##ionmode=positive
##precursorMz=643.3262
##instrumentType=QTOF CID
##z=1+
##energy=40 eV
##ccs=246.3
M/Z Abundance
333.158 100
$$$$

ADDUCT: [2M+Na]+
FORMULA: C19H22N2O2
PRECURSOR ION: C38H44N4NaO4+
RDBE: 10
